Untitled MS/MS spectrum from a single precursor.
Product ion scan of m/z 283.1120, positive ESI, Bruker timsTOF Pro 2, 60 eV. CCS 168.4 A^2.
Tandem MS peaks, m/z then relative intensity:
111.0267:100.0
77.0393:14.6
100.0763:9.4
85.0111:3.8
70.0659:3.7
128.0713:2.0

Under [M+H]+, neutral M equals 283.1120 - 1.0073 = 282.1047 Da.
31 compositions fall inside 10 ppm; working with C13H18N2O3S (+3.2 ppm; RDBE 6).
Main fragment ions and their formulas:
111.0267 C6H7S+, loss of C7H12N2O3
100.0763 C5H10NO+, loss of C8H9NO2S
85.0111 C4H5S+, loss of C9H14N2O3
70.0659 C4H8N+, loss of C9H11NO3S; pyrrolinium (proline/pyrrolidine immonium)
Likely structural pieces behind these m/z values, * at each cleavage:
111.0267 *Cc1sccc1C
100.0763 *C(=O)C1CCCN1*
85.0111 *c1ccsc1*
70.0659 *C1CCCN1*
Structure: Cc1ccsc1CNC(=O)CN1CCCC1C(=O)O (C13H18N2O3S).
